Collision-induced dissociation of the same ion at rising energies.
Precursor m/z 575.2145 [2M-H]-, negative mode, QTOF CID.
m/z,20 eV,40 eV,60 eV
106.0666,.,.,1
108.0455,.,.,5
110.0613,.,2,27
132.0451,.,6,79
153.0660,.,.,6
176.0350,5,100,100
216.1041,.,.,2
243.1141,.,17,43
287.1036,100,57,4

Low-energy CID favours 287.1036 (C15H15N2O4-), whereas high-energy CID favours 176.0350 (C9H6NO3-).
Which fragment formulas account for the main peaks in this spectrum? 287.1036 C15H15N2O4-, 243.1141 C14H15N2O2-, 176.0350 C9H6NO3-, 132.0451 C8H6NO-, 110.0613 C6H8NO-
Which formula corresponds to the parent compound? C15H16N2O4
Give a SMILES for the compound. C(#N)C1(C(=O)Nc2ccc(C)c(C(=O)O)c2)CCOCC1
